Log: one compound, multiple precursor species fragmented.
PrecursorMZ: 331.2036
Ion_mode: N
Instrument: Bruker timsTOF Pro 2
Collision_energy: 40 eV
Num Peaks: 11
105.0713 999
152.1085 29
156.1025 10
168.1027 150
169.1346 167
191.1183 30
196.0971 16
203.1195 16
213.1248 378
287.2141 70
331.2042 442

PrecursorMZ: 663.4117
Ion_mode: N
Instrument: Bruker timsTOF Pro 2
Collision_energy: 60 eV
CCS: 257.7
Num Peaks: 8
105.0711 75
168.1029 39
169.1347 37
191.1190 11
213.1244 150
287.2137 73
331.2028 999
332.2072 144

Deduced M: 332.2109 from 331.2036 as [M-H]-, 332.2095 from 663.4117 as [2M-H]-.
Formula:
C19H28N2O3
For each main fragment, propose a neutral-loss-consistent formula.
from the [2M-H]- precursor, 331.2028 C19H27N2O3-, 287.2137 C18H27N2O-, 213.1244 C10H17N2O3-, 168.1029 C9H14NO2-, 105.0711 C8H9-
Q: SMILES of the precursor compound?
C1CC(CC(=O)O)CCN(CC(=O)NCCc2ccccc2C)C1
